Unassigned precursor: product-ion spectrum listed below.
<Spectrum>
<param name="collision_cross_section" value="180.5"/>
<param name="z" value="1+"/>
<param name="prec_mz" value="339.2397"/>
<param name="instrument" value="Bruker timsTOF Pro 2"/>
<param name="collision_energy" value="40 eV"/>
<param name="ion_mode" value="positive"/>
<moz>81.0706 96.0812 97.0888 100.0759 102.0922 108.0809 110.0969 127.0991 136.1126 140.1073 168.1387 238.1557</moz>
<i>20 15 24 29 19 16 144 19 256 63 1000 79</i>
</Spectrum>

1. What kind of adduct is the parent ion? [M+H]+
2. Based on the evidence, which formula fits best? C17H30N4O3
3. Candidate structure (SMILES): COC1CCN(C2CCCC2N(C)CC(=O)N2CCNC(=O)C2)C1
